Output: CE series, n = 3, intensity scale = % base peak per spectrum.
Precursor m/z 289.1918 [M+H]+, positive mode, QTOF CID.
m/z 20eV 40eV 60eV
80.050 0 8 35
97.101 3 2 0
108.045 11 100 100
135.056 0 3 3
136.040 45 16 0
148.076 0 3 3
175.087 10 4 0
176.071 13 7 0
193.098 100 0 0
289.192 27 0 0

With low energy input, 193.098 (C10H13N2O2+) is the prominent product ion; with high energy input, 108.045 (C6H6NO+) is.
Top-ranked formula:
C17H24N2O2
In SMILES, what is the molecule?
n1c(O)cc(C)cc1C(=O)N(C1CCC(C)CC1)C1CC1
